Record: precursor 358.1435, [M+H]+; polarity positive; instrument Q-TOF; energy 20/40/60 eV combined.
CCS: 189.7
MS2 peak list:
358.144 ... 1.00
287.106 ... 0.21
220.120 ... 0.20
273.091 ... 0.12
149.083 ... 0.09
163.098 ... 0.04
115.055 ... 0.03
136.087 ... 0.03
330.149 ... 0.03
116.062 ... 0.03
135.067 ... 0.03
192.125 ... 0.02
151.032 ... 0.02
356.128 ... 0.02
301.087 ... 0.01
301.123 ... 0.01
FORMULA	C18H20ClN5O
SMILES	CN1CCN(c2cc(N3CCc4cccc(Cl)c4C3)ncn2)CC1=O
